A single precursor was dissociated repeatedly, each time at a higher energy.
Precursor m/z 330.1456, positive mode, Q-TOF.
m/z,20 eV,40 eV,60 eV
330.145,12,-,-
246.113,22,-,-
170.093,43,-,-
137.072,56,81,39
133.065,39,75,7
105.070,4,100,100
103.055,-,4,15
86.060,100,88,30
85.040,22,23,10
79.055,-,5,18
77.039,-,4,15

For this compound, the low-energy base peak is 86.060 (C4H8NO+) and the high-energy base peak is 105.070 (C8H9+).
{"adduct": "[M+H]+", "fragments": "246.113 C14H16NO3+, 170.093 C7H12N3O2+, 137.072 C7H9N2O+, 133.065 C9H9O+, 105.070 C8H9+, 103.055 C8H7+, 86.060 C4H8NO+, 85.040 C3H5N2O+", "formula": "C17H19N3O4", "smiles": "Cc1nnc(C2COCCN2C(=O)C2Oc3ccccc3C2C)o1"}
